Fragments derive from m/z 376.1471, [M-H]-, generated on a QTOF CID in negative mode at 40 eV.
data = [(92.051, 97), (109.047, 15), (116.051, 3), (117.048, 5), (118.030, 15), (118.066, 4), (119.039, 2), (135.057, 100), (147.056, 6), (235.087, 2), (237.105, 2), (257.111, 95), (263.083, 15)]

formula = C22H20FN3O2
smiles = O=C(Nc1ccccc1)Nc1ccc(C(=O)NCCc2ccccc2F)cc1
name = N-[2-(2-fluorophenyl)ethyl]-4-[(phenylcarbamoyl)amino]benzamide
